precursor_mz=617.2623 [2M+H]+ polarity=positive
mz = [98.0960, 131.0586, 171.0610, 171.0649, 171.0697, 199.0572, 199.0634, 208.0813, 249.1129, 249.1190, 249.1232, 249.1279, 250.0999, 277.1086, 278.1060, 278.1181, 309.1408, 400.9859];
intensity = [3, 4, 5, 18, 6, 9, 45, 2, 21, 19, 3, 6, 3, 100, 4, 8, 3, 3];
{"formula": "C17H16N4O2", "rdbe": "12", "smiles": "c1ccc(-c2nnc[nH]2)cc1NC(=O)C(OC)c1ccccc1", "name": "2-methoxy-2-phenyl-N-[3-(4H-1,2,4-triazol-3-yl)phenyl]acetamide", "instrument": "Bruker timsTOF Pro 2", "collision_energy": "60 eV", "ccs": "240.0"}
